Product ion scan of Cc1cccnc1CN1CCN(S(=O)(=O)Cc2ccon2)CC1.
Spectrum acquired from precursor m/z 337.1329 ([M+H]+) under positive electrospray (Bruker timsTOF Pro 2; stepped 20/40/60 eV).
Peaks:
mz = 337.134 | intensity = 100 | assignment = C15H21N4O3S+ / mz = 107.073 | intensity = 70 | assignment = C7H9N+ / mz = 106.065 | intensity = 39 | assignment = C7H8N+ / mz = 192.150 | intensity = 26 | assignment = C11H18N3+ / mz = 132.081 | intensity = 7 | assignment = C9H10N+ / mz = 79.054 | intensity = 6 / mz = 149.108 | intensity = 6 | assignment = C9H13N2+ / mz = 77.039 | intensity = 5 | assignment = C6H5+ / mz = 135.092 | intensity = 5 | assignment = C8H11N2+ / mz = 244.076 | intensity = 5 | assignment = C9H14N3O3S+ / mz = 161.108 | intensity = 4 | assignment = C10H13N2+ / mz = 133.079 | intensity = 3 | assignment = C5H13N2S+ / mz = 85.076 | intensity = 3 | assignment = C4H9N2+ / mz = 98.084 | intensity = 3 | assignment = C5H10N2+ / mz = 84.068 | intensity = 2 | assignment = C4H8N2+ / mz = 92.050 | intensity = 2 | assignment = C6H6N+ / mz = 94.065 | intensity = 2 | assignment = C6H8N+
Collision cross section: 174.0
